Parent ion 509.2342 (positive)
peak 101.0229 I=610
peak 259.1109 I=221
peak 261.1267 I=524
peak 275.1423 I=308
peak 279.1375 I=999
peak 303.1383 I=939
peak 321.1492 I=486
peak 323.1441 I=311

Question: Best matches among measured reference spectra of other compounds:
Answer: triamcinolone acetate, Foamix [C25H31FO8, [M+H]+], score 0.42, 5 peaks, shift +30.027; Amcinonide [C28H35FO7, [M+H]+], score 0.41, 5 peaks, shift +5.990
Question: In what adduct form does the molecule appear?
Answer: [M+H]+
Question: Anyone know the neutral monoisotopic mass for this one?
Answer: 508.2273
Question: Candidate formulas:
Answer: C27H34F2O7 (-0.7 ppm), C23H39ClF2N4S2 (-0.7 ppm), C22H40N2O7S2 (-1.5 ppm), C18H36F4N6O2S2 (-1.6 ppm), C21H30F2N10OS (-4.6 ppm); 155 CHNOPSFCl formulas within 5 ppm
Question: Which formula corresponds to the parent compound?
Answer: C27H34F2O7
Question: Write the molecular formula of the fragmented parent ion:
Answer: C27H35F2O7+
Question: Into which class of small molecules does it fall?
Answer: Steroids and steroid derivatives / Pregnane steroids
Question: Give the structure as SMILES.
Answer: CCCC(=O)OC1(C(=O)COC(C)=O)CCC2C3CC(F)C4=CC(=O)C=CC4(C)C3(F)C(O)CC21C
Question: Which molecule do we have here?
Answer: difluprednate
Question: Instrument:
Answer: Orbitrap ID-X
Question: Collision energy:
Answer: NCE 15%
